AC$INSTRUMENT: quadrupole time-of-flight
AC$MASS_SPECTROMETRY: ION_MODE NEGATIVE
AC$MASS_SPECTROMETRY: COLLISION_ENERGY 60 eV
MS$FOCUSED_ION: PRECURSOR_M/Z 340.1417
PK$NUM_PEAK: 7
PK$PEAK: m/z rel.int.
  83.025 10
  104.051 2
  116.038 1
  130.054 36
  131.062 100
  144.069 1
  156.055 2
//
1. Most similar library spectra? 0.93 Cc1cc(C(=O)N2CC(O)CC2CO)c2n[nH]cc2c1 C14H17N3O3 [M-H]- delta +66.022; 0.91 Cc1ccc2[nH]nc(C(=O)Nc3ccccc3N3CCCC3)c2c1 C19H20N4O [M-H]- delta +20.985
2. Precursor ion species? [M-H]-
3. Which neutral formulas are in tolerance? C17H19N5O3 (+0.5 ppm), C14H20FN5O4 (-2.8 ppm), C12H28ClN5S2 (+4.4 ppm), C12H25FN3O5P (-7.6 ppm), C17H24FNO3S (+8.5 ppm); 43 CHNOPSFCl formulas within 10 ppm
4. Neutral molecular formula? C17H19N5O3
5. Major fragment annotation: 131.062 C8H7N2-, 130.054 C8H6N2-, 83.025 C3H3N2O-
6. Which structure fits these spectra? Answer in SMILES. Cc1cc(C(=O)N2CC(C)OC(c3nnc(C)o3)C2)c2n[nH]cc2c1
7. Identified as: 5-methyl-7-[(2R,6R)-2-methyl-6-(5-methyl-1,3,4-oxadiazol-2-yl)morpholine-4-carbonyl]-2H-indazole
